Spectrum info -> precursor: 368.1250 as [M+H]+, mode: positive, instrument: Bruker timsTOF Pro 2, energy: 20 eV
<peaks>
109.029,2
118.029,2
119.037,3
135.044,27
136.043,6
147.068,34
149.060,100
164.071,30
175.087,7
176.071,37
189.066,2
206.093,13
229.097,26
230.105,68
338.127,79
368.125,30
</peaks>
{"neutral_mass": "367.1168", "formula": "C19H17N3O5", "smiles": "CCOc1ccc(-c2nonc2NC(=O)C2COc3ccccc3O2)cc1"}
